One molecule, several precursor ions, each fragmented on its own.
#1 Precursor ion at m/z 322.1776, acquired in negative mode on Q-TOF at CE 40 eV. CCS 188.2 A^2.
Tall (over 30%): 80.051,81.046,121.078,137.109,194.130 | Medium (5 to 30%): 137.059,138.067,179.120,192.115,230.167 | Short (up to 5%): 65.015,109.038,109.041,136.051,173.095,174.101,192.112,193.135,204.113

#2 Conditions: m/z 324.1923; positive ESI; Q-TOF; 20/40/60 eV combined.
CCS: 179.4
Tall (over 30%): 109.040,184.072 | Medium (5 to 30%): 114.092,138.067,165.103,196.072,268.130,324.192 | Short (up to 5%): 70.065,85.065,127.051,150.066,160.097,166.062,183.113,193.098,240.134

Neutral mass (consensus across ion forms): 323.1849 from 322.1776 as [M-H]-, 323.1850 from 324.1923 as [M+H]+
formula: C16H25N3O4
fragments: from the [M+H]+ precursor, 268.130 C12H18N3O4+, 184.072 C7H10N3O3+, 165.103 C9H13N2O+, 138.067 C6H8N3O+, 109.040 C5H5N2O+
smiles: C1COCCC1N(CC(=O)O)C(=O)c1cc(C)n(C(C)(C)C)n1
